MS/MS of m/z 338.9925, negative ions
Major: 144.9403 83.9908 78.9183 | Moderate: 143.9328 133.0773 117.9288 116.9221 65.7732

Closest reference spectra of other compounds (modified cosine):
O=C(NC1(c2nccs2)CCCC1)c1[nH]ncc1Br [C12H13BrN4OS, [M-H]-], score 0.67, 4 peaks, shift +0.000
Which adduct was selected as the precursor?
[M-H]-
Neutral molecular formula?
C12H13BrN4OS
Substructures:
amide, piperidine, pyrazole, thiazole, aryl bromide
Q: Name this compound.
1-(4-bromo-1H-pyrazole-5-carbonyl)-2-(1,3-thiazol-2-yl)piperidine
Predicted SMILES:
O=C(c1[nH]ncc1Br)N1CCCCC1c1nccs1
Instrument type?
Bruker timsTOF Pro 2
Collision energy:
60 eV
Collision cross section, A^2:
178.9
